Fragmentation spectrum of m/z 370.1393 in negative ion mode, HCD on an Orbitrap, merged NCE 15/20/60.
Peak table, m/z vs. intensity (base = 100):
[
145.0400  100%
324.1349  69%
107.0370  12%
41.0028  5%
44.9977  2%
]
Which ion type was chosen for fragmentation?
[M+HCOO]-
Possible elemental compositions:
C14H15N9O (+3.5 ppm), C10H20F5N3O3 (-4.3 ppm), C18H19N3O3 (-4.7 ppm); 21 CHNOPSFCl formulas within 5 ppm
Determine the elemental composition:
C18H19N3O3
Structure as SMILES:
CCOc1ccc(NC(=O)CC2Nc3ccccc3NC2=O)cc1
